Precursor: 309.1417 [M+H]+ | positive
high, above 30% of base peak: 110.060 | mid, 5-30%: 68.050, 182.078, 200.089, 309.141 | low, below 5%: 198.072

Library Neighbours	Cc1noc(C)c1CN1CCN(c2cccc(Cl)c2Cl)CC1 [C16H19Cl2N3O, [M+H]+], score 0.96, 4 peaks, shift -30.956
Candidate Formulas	C11H24N4O2S2 (+1.2 ppm), C16H18F2N2O2 (+2.6 ppm), C21H21Cl (+4.0 ppm), C10H20F4N2O4 (-4.9 ppm); 32 CHNOPSFCl formulas within 10 ppm
Formula	C16H18F2N2O2
Fragments	200.089 C10H12F2NO+, 182.078 C10H10F2N+, 110.060 C6H8NO+, 68.050 C4H6N+
Smiles	Cc1noc(C)c1CN1CC(O)CC1c1ccc(F)c(F)c1
Instrument	Bruker timsTOF Pro 2
Collision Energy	20 eV
Ccs	168.2
